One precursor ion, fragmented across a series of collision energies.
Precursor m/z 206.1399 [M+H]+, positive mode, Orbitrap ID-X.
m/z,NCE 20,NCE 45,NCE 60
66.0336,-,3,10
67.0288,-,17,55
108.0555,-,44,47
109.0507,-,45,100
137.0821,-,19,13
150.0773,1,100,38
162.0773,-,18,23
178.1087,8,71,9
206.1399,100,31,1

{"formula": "C10H15N5", "name": "trapidil", "smiles": "CCN(CC)c1cc(C)nc2ncnn12"}
